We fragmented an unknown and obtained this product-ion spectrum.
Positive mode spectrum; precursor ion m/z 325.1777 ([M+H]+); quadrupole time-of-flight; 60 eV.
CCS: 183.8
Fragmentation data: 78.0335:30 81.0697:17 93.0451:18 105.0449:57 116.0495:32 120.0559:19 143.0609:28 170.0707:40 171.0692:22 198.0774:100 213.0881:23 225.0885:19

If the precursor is [M+H]+, then M = 325.1777 - 1.0073 = 324.1704 Da.
There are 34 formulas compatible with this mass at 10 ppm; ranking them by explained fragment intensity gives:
C17H20N6O +1.7 ppm, 100%
C15H25N4O2P -3.4 ppm, 90%
C16H24N2O5 +5.9 ppm, 88%
C16H25ClN4O -3.9 ppm, 83%
Fragment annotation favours C17H20N6O, with a +1.7 ppm error and RDBE of 11.
Breaking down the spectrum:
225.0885 C11H9N6+, loss of C6H12O
213.0881 C10H9N6+, loss of C7H12O
198.0774 C10H8N5+, loss of C7H13NO
81.0697 C6H9+, loss of C11H12N6O
78.0335 C5H4N+, loss of C12H17N5O
Fragment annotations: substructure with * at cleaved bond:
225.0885 *CNc1ccc2nnc(-c3cccnc3)n2n1
213.0881 *Nc1ccc2nnc(-c3cccnc3)n2n1
198.0774 *c1ccc2nnc(-c3cccnc3)n2n1
78.0335 *c1cccnc1
Which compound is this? N-[(5,5-dimethyloxolan-2-yl)methyl]-3-(pyridin-3-yl)-[1,2,4]triazolo[4,3-b]pyridazin-6-amine, C17H20N6O, SMILES c1ncccc1-c1nnc2ccc(NCC3CCC(C)(C)O3)nn12.
